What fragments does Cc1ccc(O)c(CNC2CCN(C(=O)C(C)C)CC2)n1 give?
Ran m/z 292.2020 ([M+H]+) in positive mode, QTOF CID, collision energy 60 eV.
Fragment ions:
n | mz | abundance | annotation
1 | 77.0398 | 5 | C6H5+
2 | 82.0659 | 2 | C5H8N+
3 | 84.0820 | 17 | C5H10N+
4 | 93.0579 | 12 | C6H7N+
5 | 94.0662 | 100 | C6H8N+
6 | 95.0506 | 6 | C6H7O+
7 | 110.0609 | 4 | C6H8NO+
8 | 122.0608 | 66 | C7H8NO+
